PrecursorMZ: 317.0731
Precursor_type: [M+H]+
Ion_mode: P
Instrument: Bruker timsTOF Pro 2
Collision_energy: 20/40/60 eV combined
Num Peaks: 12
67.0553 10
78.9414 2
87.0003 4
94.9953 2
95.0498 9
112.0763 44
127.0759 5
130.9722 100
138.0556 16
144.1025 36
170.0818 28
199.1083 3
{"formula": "C13H17ClN2O3S", "name": "methyl (1S,3R)-3-({[(5-chlorothiophen-2-yl)methyl]carbamoyl}amino)cyclopentane-1-carboxylate", "smiles": "COC(=O)C1CCC(NC(=O)NCc2ccc(Cl)s2)C1"}
